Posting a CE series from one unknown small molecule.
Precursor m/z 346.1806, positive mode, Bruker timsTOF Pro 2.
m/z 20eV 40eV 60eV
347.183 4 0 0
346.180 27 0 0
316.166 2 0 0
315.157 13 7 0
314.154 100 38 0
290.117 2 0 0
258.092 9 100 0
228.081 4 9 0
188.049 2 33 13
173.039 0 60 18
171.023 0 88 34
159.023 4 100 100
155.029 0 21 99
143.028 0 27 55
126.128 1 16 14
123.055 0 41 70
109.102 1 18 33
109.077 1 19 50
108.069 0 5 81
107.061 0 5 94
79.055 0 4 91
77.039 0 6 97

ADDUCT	[M+H]+
FRAGMENTS	314.154 C14H24N3O3S+, 258.092 C10H16N3O3S+, 188.049 C6H10N3O2S+, 155.029 C6H7N2OS+, 143.028 C5H7N2OS+, 126.128 C8H16N+, 123.055 C6H7N2O+, 109.102 C8H13+
FORMULA	C15H27N3O4S
NAME	1-(methoxymethyl)-3,5-dimethyl-N-(2,2,5,5-tetramethyloxolan-3-yl)-1H-pyrazole-4-sulfonamide
SMILES	COCn1nc(C)c(S(=O)(=O)NC2CC(C)(C)OC2(C)C)c1C
